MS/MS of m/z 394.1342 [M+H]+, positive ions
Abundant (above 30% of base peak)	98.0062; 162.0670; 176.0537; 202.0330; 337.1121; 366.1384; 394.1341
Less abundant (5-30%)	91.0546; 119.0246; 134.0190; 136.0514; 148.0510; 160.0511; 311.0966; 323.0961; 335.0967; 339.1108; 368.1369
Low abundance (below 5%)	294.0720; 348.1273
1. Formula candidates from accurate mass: C17H17F6N3O (-1.7 ppm), C10H26ClFN7O2PS (-2.4 ppm), C20H19N5O2S (+2.5 ppm), C13H26ClF2N3O4S (-8.0 ppm), C11H20ClF4N7O2 (-8.6 ppm); 139 CHNOPSFCl formulas within 10 ppm
2. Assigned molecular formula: C20H19N5O2S
3. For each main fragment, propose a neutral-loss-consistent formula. 366.1384 C19H20N5OS+; 337.1121 C18H17N4OS+; 162.0670 C8H8N3O+
4. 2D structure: O=C1CN(c2ccc(NC(=O)c3csc(Cc4ccccc4)n3)cn2)CCN1
5. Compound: 2-benzyl-N-[6-(3-oxopiperazin-1-yl)pyridin-3-yl]-1,3-thiazole-4-carboxamide
6. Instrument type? Bruker timsTOF Pro 2
7. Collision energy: stepped 20/40/60 eV
8. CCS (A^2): 208.0
